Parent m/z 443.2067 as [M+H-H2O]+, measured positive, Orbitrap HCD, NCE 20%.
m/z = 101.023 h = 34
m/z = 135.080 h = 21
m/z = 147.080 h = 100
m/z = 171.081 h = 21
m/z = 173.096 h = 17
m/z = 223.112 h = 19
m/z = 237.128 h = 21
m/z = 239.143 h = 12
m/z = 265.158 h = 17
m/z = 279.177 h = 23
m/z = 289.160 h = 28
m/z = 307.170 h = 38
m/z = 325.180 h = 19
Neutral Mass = 460.2097
Formula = C25H32O8
Fragments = 307.170 C21H23O2+; 289.160 C21H21O+; 237.128 C17H17O+; 223.112 C16H15O+; 171.081 C12H11O+; 147.080 C10H11O+; 135.080 C9H11O+; 101.023 C4H5O3+
Class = Lipids and lipid-like molecules > Steroids and steroid derivatives > Pregnane steroids
Name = Prednisolone hemisuccinate
Smiles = CC12C=CC(=O)C=C1CCC1C2C(O)CC2(C)C1CCC2(O)C(=O)COC(=O)CCC(=O)O
